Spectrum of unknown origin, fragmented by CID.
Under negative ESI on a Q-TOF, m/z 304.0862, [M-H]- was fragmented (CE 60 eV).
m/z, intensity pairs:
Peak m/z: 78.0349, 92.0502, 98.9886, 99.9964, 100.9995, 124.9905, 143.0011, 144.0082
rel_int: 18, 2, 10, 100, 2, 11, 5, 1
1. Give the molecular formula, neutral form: C15H16ClN3O2
2. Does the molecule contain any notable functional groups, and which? amide, pyridine, aryl chloride
3. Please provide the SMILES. O=C(NC1CCCOC1c1ccncc1)c1cc(Cl)c[nH]1
